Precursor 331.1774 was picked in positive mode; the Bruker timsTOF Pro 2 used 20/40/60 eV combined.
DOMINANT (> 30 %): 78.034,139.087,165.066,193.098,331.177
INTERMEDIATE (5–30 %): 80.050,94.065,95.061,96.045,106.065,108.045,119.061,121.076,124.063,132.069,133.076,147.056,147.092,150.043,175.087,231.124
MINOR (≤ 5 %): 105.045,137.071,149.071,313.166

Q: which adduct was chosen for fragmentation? [M+H]+. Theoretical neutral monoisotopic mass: 330.1692. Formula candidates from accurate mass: C14H23FN4O4 (-0.6 ppm), C9H24ClFN8O2 (+2.0 ppm), C17H22N4O3 (+2.8 ppm), C12H28F2N4S2 (-6.7 ppm), C14H28F2O4S (+7.5 ppm); 37 CHNOPSFCl formulas within 10 ppm. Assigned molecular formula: C17H22N4O3. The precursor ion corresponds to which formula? C17H23N4O3+. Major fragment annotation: 193.098 C10H13N2O2+, 165.066 C8H9N2O2+, 139.087 C7H11N2O+, 121.076 C7H9N2+, 78.034 C5H4N+. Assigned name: (2R,3R)-N-(3-methoxypyridin-2-yl)-N-methyl-2-(1-methyl-1H-pyrazol-5-yl)oxane-3-carboxamide. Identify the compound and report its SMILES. COc1cccnc1N(C)C(=O)C1CCCOC1c1ccnn1C.
